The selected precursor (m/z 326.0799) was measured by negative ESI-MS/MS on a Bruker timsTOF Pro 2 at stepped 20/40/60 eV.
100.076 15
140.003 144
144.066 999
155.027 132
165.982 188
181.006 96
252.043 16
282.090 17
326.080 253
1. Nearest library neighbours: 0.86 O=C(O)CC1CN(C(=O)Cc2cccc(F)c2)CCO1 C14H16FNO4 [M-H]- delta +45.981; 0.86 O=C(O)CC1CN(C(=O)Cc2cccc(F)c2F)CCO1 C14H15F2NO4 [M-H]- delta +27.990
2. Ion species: [M-H]-
3. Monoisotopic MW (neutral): 327.0874
4. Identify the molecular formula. C15H18ClNO5
5. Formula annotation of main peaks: 165.982 C8H3ClO2-, 144.066 C6H10NO3-, 140.003 C7H5ClO-
6. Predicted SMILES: COc1ccc(Cl)cc1CC(=O)N1CCOC(CC(=O)O)C1
